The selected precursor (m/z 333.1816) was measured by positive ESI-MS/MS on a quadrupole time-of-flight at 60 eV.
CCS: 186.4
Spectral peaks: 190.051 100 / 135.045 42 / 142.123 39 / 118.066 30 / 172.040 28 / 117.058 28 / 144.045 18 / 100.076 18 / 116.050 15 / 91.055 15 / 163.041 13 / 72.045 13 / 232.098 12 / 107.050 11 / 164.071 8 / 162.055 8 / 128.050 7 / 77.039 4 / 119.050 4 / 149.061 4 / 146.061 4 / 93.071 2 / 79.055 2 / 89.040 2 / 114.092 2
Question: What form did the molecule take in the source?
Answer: [M+H]+
Question: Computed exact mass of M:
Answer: 332.1736
Question: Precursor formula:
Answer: C18H25N2O4+
Question: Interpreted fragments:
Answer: 190.051 C10H8NO3+, 172.040 C10H6NO2+, 144.045 C9H6NO+, 142.123 C8H16NO+, 135.045 C8H7O2+, 118.066 C8H8N+, 117.058 C8H7N+, 100.076 C5H10NO+
Question: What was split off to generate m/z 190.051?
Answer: C8H17NO
Question: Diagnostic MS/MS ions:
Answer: 91.055 = benzyl/tropylium
Question: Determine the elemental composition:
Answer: C18H24N2O4
Question: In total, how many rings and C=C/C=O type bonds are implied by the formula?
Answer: 8
Question: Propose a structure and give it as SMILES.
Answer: CCN(CC)C(=O)CCCC(=O)N1Cc2ccc(C(=O)O)cc2C1
